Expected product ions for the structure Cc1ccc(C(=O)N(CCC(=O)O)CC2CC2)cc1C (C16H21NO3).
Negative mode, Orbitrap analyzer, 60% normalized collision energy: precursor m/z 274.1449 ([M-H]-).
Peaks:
41.9981 279 CNO-
66.0344 647 C4H4N-
105.0705 999 C8H9-
202.1229 356 C13H16NO-
